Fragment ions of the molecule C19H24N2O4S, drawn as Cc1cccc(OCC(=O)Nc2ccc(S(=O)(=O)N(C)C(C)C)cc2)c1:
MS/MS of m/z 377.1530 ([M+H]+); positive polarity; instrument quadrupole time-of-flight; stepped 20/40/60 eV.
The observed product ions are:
91.055,0.317; 104.051,0.277; 105.059,0.163; 121.066,0.374; 132.045,0.138; 133.053,0.398; 156.012,0.148; 212.108,0.141; 304.065,1.000; 335.107,0.884
